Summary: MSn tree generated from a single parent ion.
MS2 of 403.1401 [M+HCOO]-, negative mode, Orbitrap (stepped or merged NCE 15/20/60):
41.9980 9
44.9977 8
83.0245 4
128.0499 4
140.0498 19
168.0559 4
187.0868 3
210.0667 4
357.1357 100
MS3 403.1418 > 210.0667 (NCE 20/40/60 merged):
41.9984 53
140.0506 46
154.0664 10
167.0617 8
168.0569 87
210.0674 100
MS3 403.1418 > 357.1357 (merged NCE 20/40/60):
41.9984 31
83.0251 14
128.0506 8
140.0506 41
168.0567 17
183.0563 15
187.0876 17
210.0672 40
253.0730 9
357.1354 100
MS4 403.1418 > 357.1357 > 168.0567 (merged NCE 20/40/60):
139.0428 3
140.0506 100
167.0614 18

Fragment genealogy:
C22H19N4O4- -(C10H11NO3)-> C12H8N3O-
C22H19N4O4- -(CH2O2)-> C21H17N4O2- -(C11H11NO2)-> C10H6N3-
1. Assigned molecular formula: C21H18N4O2
2. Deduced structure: O=C(Cc1nnc(-c2ccc3ncccc3c2)o1)NCCc1ccccc1
